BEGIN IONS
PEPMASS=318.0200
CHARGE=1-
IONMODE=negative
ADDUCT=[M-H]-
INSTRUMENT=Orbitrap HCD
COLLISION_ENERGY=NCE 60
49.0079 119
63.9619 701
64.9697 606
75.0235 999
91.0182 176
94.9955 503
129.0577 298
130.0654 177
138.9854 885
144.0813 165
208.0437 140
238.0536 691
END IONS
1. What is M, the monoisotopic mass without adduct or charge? 319.0281
2. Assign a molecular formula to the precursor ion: C12H13ClNO5S-
3. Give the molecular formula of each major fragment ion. 238.0536 C11H12NO3S-; 208.0437 C10H10NO2S-; 138.9854 C6H3O2S-; 91.0182 C6H3O-; 75.0235 C6H3-; 64.9697 HO2S-; 63.9619 O2S-; 49.0079 C4H-
4. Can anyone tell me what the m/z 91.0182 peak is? C6H3O-
5. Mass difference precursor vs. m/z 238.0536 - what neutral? CHClO2
6. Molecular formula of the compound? C12H14ClNO5S
7. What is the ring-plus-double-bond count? 6
8. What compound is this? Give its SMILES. CC1(CNS(=O)(=O)c2ccc(C(=O)O)c(Cl)c2)COC1
